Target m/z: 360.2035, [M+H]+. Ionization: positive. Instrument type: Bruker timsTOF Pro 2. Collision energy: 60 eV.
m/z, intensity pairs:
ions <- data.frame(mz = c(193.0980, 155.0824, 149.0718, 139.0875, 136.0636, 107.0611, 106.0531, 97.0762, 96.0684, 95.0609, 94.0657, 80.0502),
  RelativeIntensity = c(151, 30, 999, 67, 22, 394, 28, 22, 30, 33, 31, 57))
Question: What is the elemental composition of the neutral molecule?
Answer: C18H25N5O3
Question: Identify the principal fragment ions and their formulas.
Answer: 193.0980 C10H13N2O2+, 149.0718 C8H9N2O+, 139.0875 C7H11N2O+, 107.0611 C6H7N2+, 95.0609 C5H7N2+
Question: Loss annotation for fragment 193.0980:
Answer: C8H13N3O
Question: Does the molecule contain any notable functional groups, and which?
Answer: amide, methoxy, imidazole, pyrazole
Question: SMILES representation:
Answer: COC1(c2nccn2C)CN(C(=O)c2nn(C)c3c2CC(C)OC3C)C1
